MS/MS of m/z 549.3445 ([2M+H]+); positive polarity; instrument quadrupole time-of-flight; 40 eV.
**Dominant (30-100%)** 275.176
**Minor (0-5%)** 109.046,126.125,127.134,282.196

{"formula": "C16H22N2O2", "smiles": "O=C(CCc1ccc(=O)[nH]c1)N1CCCC(C2CC2)C1"}
